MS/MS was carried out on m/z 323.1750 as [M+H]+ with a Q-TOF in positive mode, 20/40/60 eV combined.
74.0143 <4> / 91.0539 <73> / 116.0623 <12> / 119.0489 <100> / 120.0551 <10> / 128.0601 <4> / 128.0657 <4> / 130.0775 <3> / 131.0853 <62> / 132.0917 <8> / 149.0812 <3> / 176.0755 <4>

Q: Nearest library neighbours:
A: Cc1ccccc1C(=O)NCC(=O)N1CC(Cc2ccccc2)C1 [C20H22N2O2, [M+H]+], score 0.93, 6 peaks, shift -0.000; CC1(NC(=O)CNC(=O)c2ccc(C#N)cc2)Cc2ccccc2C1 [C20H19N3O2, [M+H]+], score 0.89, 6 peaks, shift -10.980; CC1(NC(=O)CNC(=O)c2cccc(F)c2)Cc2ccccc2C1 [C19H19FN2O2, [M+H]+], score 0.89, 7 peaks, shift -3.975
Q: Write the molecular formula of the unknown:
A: C20H22N2O2
Q: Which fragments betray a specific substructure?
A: 91.0539 = benzyl/tropylium
Q: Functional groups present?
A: amide; benzene ring
Q: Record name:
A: N-[(4-cyclopropylphenyl)methyl]-2-[(2-methylphenyl)formamido]acetamide
Q: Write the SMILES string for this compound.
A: Cc1ccccc1C(=O)NCC(=O)NCc1ccc(C2CC2)cc1
